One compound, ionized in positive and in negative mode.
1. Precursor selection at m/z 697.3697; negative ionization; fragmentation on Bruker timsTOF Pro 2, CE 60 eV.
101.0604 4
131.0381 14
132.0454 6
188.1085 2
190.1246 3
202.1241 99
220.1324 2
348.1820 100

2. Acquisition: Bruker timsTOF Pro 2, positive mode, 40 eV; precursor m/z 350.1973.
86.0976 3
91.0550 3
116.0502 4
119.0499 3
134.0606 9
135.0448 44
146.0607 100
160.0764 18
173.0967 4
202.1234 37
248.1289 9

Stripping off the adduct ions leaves 349.1885 from 697.3697 as [2M-H]-, 349.1900 from 350.1973 as [M+H]+.
Q: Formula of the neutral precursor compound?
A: C19H27NO5
Q: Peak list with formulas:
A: from the [2M-H]- precursor, 348.1820 C19H26NO5-, 202.1241 C13H16NO-, 132.0454 C8H6NO-, 131.0381 C8H5NO-, 101.0604 C5H9O2-
Q: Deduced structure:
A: CC(C)CC(NC(=O)c1ccccc1COC1CCOCC1)C(=O)O
